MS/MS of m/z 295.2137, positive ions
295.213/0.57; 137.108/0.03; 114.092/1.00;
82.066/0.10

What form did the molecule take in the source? [M+H]+
Q: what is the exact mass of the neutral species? 294.2056
Molecular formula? C15H26N4O2
Predicted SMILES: COC1CC(C(=O)NCCc2c(C)nn(C)c2C)N(C)C1
Instrument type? Bruker timsTOF Pro 2
Which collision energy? 20 eV
Collision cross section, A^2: 167.9
